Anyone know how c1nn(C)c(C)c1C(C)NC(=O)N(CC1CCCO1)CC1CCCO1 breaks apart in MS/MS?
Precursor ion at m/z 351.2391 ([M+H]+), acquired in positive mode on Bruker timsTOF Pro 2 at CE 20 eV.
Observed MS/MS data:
- BIG PEAKS, > 30 %: 212.1288
- MID-SIZE PEAKS, 5–30 %: 123.0917; 186.1494; 255.1706
- SMALL PEAKS, ≤ 5 %: 184.1340; 229.1552
